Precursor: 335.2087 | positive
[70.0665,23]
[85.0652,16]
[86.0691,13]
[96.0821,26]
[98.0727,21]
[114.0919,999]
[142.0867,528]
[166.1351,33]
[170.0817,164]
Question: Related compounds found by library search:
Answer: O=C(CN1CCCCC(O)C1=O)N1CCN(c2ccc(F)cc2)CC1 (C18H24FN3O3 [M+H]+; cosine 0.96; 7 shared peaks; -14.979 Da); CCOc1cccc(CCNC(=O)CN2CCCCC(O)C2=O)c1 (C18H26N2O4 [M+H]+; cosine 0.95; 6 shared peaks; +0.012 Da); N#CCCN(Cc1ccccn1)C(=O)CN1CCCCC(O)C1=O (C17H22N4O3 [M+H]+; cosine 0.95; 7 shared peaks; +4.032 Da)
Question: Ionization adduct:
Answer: [M+H]+
Question: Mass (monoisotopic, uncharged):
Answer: 334.2005
Question: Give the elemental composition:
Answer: C17H26N4O3
Question: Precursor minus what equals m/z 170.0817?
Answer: C9H15N3
Question: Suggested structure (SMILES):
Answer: Cc1c(NC(=O)CN2CCCCC(O)C2=O)cnn1C1CCCC1
Question: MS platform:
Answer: Bruker timsTOF Pro 2
Question: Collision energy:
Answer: 40 eV
Question: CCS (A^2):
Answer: 266.4
